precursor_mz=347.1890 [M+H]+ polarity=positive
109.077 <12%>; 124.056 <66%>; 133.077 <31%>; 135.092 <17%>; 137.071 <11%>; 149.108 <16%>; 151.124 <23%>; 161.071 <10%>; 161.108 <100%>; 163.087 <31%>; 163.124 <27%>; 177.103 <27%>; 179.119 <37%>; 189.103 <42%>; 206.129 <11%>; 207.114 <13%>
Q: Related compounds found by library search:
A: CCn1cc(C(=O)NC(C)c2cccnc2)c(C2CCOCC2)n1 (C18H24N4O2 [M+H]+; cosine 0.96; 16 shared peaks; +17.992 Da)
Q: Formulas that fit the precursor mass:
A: C19H27N2O2P (+2.0 ppm), C18H23FN4O2 (+3.5 ppm), C13H23F5N4O (+7.3 ppm), C9H27ClN8O4 (-7.7 ppm); 42 CHNOPSFCl formulas within 10 ppm
Q: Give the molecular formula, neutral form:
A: C18H23FN4O2
Q: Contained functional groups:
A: amide; pyridine; pyrazole; aryl fluoride
Q: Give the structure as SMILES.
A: CCn1cc(C(=O)NC(C)c2cncc(F)c2)c(C2CCOCC2)n1
Q: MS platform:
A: Bruker timsTOF Pro 2
Q: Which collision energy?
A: 40 eV
Q: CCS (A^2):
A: 178.9
